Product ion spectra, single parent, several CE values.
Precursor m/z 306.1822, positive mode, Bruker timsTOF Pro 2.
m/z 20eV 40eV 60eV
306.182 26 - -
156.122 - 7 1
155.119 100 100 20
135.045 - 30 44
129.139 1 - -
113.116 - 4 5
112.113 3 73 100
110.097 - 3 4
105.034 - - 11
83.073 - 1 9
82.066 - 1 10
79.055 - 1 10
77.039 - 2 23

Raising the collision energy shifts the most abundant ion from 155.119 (C8H15N2O+) to 112.113 (C7H14N+).
{"adduct": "[M+H]+", "fragments": "155.119 C8H15N2O+, 135.045 C8H7O2+, 112.113 C7H14N+, 105.034 C7H5O+, 82.066 C5H8N+, 79.055 C6H7+, 77.039 C6H5+", "formula": "C16H23N3O3", "smiles": "CN1CCC(CNC(=O)NCc2cccc3c2OCO3)CC1"}
